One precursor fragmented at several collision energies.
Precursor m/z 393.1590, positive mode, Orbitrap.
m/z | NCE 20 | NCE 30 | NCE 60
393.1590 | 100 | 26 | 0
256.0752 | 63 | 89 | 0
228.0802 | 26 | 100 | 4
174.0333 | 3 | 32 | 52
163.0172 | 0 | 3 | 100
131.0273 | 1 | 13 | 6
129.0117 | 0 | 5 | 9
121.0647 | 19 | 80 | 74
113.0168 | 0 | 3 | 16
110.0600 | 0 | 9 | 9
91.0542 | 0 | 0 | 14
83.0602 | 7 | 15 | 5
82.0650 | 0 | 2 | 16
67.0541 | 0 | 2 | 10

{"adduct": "[M+H]+", "fragments": "256.0752 C10H14N3O3S+, 228.0802 C9H14N3O2S+, 174.0333 C5H8N3O2S+, 121.0647 C8H9O+, 91.0542 C7H7+, 83.0602 C4H7N2+, 82.0650 C5H8N+, 67.0541 C5H7+", "formula": "C18H24N4O4S", "smiles": "COc1cccc(CNC(=O)C2CCN(S(=O)(=O)c3cn(C)cn3)CC2)c1", "name": "N-[(3-METHOXYPHENYL)METHYL]-1-[(1-METHYL-1H-IMIDAZOL-4-YL)SULFONYL]PIPERIDINE-4-CARBOXAMIDE"}
